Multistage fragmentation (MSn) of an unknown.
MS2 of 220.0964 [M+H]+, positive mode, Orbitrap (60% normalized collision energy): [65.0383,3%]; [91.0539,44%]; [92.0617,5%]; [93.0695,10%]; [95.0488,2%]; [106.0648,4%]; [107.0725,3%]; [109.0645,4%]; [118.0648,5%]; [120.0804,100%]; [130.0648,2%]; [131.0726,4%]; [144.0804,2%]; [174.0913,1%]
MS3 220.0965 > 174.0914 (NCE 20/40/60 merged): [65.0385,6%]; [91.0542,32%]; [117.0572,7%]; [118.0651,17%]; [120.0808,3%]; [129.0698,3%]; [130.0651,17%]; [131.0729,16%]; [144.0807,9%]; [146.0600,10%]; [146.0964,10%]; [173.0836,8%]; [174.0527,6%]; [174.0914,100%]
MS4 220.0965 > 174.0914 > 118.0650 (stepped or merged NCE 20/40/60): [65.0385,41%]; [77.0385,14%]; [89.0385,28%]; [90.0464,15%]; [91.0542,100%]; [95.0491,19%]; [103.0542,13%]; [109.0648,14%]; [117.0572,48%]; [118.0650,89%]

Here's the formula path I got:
C12H14NO3+ -(CH2O2)-> C11H12NO+ -(C3H4O)-> C8H8N+
Question: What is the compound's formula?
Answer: C12H13NO3
Question: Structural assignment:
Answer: Cc1ccccc1N1CC(C(=O)O)CC1=O
